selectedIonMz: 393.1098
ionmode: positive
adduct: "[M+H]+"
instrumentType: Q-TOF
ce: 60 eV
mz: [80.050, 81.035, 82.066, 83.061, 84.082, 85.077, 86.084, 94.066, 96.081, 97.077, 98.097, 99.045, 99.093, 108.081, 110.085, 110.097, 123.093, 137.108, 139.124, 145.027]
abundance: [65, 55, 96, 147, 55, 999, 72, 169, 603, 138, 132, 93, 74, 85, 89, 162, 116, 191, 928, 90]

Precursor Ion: C16H20F3N2O4S+
Fragments: 139.124 C8H15N2+, 110.097 C7H12N+, 98.097 C6H12N+, 97.077 C5H9N2+, 96.081 C6H10N+, 85.077 C4H9N2+, 83.061 C4H7N2+, 82.066 C5H8N+
Formula: C16H19F3N2O4S
Smiles: O=C(O)C(C1CC1)N1CCN(S(=O)(=O)c2cccc(C(F)(F)F)c2)CC1
